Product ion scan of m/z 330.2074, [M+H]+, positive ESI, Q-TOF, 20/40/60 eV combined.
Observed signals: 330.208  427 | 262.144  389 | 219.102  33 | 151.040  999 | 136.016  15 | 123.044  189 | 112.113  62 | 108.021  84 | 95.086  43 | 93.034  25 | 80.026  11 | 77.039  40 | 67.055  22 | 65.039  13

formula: C20H27NO3
smiles: COc1cc(C(=O)N2CCCC2C2CC2)ccc1OC1CCCC1
